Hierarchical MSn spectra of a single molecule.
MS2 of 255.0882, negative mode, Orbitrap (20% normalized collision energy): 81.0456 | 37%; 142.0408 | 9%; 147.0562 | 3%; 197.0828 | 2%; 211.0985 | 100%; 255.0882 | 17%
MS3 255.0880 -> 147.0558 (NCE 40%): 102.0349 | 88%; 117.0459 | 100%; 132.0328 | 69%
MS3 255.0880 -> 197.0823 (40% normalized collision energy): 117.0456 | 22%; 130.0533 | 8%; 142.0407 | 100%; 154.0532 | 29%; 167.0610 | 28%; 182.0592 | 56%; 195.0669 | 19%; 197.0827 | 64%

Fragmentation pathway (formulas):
C13H11N4O2- -(C5H4N2O)-> C8H7N2O-
C13H11N4O2- -(C2H2O2)-> C11H9N4-
Question: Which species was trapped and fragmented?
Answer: [M-H]-
Question: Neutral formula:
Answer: C13H12N4O2
Question: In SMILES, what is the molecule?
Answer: Cn1ccc(-c2nc3ccccc3n2CC(=O)O)n1
